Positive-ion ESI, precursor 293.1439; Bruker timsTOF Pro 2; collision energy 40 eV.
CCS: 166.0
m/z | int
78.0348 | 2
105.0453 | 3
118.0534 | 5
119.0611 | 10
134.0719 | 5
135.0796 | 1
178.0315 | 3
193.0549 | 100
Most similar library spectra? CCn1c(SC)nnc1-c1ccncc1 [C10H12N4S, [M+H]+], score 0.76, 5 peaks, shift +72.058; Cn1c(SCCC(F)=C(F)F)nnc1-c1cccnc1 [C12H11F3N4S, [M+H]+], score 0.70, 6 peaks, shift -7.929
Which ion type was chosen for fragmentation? [M+H]+
Formulas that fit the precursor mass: C11H18F6N2 (-2.7 ppm), C14H20N4OS (+2.9 ppm), C10H20N4O6 (-5.7 ppm); 24 CHNOPSFCl formulas within 10 ppm
Best-fit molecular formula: C14H20N4OS
Note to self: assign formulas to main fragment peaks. 193.0549 C8H9N4S+
Compound: 3-({[4-methyl-5-(pyridin-2-yl)-4H-1,2,4-triazol-3-yl]sulfanyl}methyl)pentan-3-ol
Give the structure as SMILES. CCC(O)(CC)CSc1nnc(-c2ccccn2)n1C
